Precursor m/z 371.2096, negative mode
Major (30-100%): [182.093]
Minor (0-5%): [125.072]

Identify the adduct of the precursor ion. [M-H]-. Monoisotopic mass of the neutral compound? 372.2161. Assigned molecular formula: C20H28N4O3. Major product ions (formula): 182.093 C8H12N3O2-, 125.072 C6H9N2O-. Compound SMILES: Cc1cc(C)cc(CC(C)NC(=O)N2CCC(CN3C(=O)CNC3=O)C2)c1. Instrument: Bruker timsTOF Pro 2. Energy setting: 40 eV. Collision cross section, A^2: 192.3.
